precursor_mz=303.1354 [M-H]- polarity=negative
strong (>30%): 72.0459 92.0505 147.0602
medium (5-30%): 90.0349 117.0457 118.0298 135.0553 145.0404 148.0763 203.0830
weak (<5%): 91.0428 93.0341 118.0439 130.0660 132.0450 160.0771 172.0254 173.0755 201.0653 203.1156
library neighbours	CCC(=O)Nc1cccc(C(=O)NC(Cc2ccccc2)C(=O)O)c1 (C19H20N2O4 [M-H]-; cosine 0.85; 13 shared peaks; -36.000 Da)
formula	C16H20N2O4
fragments	203.0830 C11H11N2O2-, 148.0763 C9H10NO-, 145.0404 C8H5N2O-, 118.0298 C7H4NO-, 117.0457 C7H5N2-, 92.0505 C6H6N-, 90.0349 C6H4N-, 72.0459 C3H6NO-
groups	carboxylic acid; amide; benzene ring; pyrrolidine
smiles	CCC(=O)Nc1cccc(C(=O)N2CC(C)C(C(=O)O)C2)c1
instrument	Bruker timsTOF Pro 2
collision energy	60 eV
ccs	171.5
